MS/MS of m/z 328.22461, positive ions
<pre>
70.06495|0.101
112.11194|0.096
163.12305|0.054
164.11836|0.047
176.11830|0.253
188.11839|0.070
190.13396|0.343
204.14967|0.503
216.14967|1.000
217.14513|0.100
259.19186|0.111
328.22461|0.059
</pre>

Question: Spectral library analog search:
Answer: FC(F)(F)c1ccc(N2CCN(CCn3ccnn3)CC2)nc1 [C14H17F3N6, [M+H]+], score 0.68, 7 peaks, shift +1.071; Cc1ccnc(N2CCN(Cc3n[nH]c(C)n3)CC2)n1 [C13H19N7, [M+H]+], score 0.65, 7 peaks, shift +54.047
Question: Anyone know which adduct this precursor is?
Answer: [M+H]+
Question: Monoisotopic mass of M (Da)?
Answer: 327.2171
Question: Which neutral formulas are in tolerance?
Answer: C19H28F3N (-0.2 ppm), C17H25N7 (+0.6 ppm), C13H30FN3O5 (+1.2 ppm), C9H29N9O2S (+2.6 ppm), C16H29N3O4 (+4.7 ppm); 7 CHNOPSFCl formulas within 5 ppm
Question: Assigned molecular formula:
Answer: C17H25N7
Question: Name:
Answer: 2-cyclopropyl-4,5-dimethyl-6-{4-[2-(1H-1,2,3-triazol-1-yl)ethyl]piperazin-1-yl}pyrimidine
Question: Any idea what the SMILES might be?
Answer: Cc1nc(C2CC2)nc(N2CCN(CCn3ccnn3)CC2)c1C
Question: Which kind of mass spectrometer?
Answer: Orbitrap ID-X
Question: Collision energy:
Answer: 45% (normalized)
